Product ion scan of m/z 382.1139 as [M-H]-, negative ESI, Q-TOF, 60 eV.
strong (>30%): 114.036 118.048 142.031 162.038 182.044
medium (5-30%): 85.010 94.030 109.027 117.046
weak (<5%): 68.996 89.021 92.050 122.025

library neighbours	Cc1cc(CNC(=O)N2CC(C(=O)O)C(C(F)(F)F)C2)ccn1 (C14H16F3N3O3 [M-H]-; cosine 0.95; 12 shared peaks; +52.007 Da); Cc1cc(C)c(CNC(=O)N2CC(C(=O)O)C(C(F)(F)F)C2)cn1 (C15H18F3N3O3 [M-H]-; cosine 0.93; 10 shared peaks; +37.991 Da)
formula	C16H16F3N5O3
groups	carboxylic acid; urea; benzene ring; pyrrolidine; trifluoromethyl
smiles	n1(-c2ccccc2)ncnc1CNC(=O)N1CC(C(=O)O)C(C(F)(F)F)C1
